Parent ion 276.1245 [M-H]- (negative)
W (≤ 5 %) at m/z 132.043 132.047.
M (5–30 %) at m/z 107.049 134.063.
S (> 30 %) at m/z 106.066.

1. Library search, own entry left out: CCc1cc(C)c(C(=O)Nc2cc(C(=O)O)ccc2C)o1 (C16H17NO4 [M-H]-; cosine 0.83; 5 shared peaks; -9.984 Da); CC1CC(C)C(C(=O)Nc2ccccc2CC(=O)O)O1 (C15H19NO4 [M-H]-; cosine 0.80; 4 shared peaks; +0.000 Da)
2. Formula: C15H19NO4
3. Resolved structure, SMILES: O=C(O)c1ccc(NC(=O)C2(C)CCOCC2)cc1C
4. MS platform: Bruker timsTOF Pro 2
5. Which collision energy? 60 eV
6. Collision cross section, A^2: 168.8
